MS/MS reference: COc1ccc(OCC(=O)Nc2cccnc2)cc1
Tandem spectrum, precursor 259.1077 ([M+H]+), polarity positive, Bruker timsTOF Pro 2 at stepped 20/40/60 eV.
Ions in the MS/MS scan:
[67.0426] 44
[80.0504] 25 = C5H6N+
[93.0535] 62
[94.0533] 219 = C5H6N2+
[95.0587] 135
[107.0611] 223 = C6H7N2+
[121.0403] 57 = C6H5N2O+
[135.0558] 1000 = C7H7N2O+
[259.1084] 377 = C14H15N2O3+
